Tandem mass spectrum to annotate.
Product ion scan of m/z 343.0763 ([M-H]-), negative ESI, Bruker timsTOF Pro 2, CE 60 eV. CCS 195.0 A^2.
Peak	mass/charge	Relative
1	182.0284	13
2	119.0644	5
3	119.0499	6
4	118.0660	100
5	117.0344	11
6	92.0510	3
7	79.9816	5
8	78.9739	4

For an [M-H]- ion, the uncharged species has mass 343.0763 + 1.0073 = 344.0836 Da.
Entry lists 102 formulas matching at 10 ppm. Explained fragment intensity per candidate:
C10H16N8O2S2 -0.5 ppm, 100%
C16H14FN4O2P -0.8 ppm, 100%
C17H14ClFN4O -1.3 ppm, 100%
C17H16N2O4S +1.4 ppm, 100%
C14H17FN2O5S -1.9 ppm, 100%
No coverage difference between C17H16N2O4S and C10H16N8O2S2 was observed; formula = C17H16N2O4S (+1.4 ppm, RDBE 11).
Product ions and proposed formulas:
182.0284 C8H8NO2S-, loss of C9H7NO2
119.0499 C8H7O-, loss of C9H8N2O3S
118.0660 C8H8N-, loss of C9H7NO4S
117.0344 C8H5O-, loss of C9H10N2O3S
79.9816 H2NO2S-, loss of C17H13NO2
78.9739 HNO2S-, loss of C17H14NO2
What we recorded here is N-[1-(4-sulfamoylphenyl)ethyl]-1-benzofuran-2-carboxamide, with formula C17H16N2O4S and SMILES c1(C(C)NC(=O)c2cc3ccccc3o2)ccc(S(N)(=O)=O)cc1.
